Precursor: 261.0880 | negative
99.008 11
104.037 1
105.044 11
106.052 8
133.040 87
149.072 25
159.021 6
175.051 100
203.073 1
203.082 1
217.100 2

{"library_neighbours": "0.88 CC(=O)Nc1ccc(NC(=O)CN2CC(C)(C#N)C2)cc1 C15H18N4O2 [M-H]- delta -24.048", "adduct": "[M-H]-", "candidate_formulas": "C13H14N2O4 (-0.3 ppm), C10H15FN2O5 (-4.7 ppm), C14H10N6 (-5.4 ppm), C13H17ClF2O (+6.4 ppm), C7H16F2N2O6 (-9.0 ppm); 22 CHNOPSFCl formulas within 10 ppm", "formula": "C13H14N2O4", "smiles": "C1(C(=O)O)CC(=O)N(c2ccc(NC(C)=O)cc2)C1", "instrument": "Bruker timsTOF Pro 2", "collision_energy": "40 eV", "ccs": "189.9"}
